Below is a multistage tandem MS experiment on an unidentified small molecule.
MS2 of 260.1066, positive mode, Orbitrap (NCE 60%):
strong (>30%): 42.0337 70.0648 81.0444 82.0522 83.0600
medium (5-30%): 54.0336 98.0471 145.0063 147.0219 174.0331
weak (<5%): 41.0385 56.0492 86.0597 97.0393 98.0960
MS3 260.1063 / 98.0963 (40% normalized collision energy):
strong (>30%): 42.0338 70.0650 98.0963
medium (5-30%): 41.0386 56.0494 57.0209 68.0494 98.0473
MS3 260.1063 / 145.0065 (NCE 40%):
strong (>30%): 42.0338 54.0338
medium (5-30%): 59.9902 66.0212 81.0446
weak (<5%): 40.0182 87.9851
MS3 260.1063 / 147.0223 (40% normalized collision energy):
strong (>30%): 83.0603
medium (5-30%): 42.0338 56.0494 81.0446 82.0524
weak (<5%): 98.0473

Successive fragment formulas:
C10H18N3O3S+, minus C4H6N2O3S gives C6H12N+
C10H18N3O3S+, minus C6H13NO gives C4H5N2O2S+
C10H18N3O3S+, minus C6H11NO gives C4H7N2O2S+
{"adduct": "[M+H]+", "formula": "C10H17N3O3S", "smiles": "CC1CN(S(=O)(=O)c2cn(C)cn2)CCCO1"}
